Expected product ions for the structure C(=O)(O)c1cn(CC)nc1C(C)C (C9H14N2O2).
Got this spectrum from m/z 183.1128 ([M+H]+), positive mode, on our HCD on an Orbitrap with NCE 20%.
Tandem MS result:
[97.076 8] C5H9N2+
[139.123 2] C8H15N2+
[141.066 22] C6H9N2O2+
[155.081 3] C7H11N2O2+
[183.113 100] C9H15N2O2+
